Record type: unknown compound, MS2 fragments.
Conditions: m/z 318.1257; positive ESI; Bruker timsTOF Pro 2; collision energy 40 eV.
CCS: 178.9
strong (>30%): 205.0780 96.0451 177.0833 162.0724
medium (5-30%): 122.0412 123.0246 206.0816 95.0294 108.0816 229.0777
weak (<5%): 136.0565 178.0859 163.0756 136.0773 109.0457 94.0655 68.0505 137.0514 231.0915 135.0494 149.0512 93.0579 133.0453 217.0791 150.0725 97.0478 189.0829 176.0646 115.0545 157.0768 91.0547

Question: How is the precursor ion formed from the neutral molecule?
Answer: [M+H]+
Question: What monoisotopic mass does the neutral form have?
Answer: 317.1176
Question: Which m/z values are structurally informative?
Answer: 109.0457 = fluorobenzyl
Question: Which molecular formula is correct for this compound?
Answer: C16H16FN3O3
Question: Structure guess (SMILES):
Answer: C=CC(O)C(=O)N1CC(C)(c2nnc(-c3cccc(F)c3)o2)C1
Question: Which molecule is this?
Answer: 1-{3-[5-(3-fluorophenyl)-1,3,4-oxadiazol-2-yl]-3-methylazetidin-1-yl}-2-hydroxybut-3-en-1-one
